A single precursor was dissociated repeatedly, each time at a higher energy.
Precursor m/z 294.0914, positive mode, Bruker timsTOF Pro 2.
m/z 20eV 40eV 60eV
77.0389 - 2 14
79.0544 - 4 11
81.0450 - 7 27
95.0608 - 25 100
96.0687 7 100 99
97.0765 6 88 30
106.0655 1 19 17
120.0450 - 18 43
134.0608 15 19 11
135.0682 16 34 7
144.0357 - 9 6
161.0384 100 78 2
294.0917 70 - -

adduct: [M+H]+
fragments: 135.0682 C8H9NO+; 134.0608 C8H8NO+; 120.0450 C7H6NO+; 106.0655 C7H8N+; 97.0765 C5H9N2+; 96.0687 C5H8N2+; 95.0608 C5H7N2+; 81.0450 C4H5N2+
formula: C13H15N3O3S
smiles: n1c(C)c(S(=O)(=O)N2CCOc3ccccc32)cn1C
